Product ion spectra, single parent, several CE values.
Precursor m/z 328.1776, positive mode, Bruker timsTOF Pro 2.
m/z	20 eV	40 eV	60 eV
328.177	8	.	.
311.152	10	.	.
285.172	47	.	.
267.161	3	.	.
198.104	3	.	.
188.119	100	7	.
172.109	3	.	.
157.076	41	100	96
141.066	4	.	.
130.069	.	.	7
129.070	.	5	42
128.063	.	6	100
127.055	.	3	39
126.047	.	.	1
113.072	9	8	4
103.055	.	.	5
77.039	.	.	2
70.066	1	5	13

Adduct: [M+H]+
Fragments: 311.152 C17H19N4O2+; 285.172 C16H21N4O+; 188.119 C11H14N3+; 157.076 C10H9N2+; 70.066 C4H8N+
Formula: C17H21N5O2
Smiles: CN(Cc1cc(-c2ccccc2)[nH]n1)C(=O)C1CCCN1C(N)=O
